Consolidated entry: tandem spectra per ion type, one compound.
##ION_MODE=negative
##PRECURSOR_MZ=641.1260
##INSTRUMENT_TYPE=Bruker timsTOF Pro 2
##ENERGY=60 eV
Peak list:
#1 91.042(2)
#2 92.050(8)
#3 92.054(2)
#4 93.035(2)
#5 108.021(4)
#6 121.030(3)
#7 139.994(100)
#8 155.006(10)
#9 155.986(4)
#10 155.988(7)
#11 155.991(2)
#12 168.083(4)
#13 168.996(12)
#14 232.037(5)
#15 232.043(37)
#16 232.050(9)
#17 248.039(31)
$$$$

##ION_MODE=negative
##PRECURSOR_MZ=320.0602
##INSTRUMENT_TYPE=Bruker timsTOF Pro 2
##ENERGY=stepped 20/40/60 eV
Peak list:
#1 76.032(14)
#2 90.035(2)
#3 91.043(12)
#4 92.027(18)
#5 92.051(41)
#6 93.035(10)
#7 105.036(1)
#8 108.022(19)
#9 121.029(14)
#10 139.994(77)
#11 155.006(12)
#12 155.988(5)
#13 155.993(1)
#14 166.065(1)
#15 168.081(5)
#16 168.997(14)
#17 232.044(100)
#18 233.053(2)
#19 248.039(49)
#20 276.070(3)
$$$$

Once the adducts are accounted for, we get 321.0666 from 641.1260 as [2M-H]-, 321.0675 from 320.0602 as [M-H]-.
{"formula": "C15H15NO5S", "fragments": "from the [M-H]- precursor, 248.039 C12H10NO3S-; 232.044 C12H10NO2S-; 139.994 C6H4O2S-; 108.022 C6H4O2-; 92.051 C6H6N-", "smiles": "CCOc1ccc(S(=O)(=O)Nc2ccccc2)cc1C(=O)O"}
